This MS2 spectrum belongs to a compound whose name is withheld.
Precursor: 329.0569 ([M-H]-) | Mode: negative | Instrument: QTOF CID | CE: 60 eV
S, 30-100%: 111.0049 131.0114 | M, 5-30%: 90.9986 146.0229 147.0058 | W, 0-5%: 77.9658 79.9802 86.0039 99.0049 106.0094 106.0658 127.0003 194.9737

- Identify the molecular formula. C14H13F3N2O2S
- Structure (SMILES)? Cc1ccc(CCNS(=O)(=O)c2cc(F)c(F)c(F)c2)cn1
